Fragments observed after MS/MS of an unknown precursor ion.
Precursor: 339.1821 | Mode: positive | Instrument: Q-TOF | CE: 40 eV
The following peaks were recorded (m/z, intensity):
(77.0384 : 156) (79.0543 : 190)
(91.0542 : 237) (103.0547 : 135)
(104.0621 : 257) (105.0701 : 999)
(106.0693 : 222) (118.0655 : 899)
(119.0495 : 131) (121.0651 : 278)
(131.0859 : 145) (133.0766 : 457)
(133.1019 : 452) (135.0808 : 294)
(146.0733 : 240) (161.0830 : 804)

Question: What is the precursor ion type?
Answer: [M+H]+
Question: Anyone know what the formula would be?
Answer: C19H22N4O2
Question: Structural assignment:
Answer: Cc1ccc(-c2nnn(CC(O)COc3ccc(C)cc3C)n2)cc1
Question: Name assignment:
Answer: 1-(2,4-dimethylphenoxy)-3-[5-(4-methylphenyl)-2H-1,2,3,4-tetrazol-2-yl]propan-2-ol
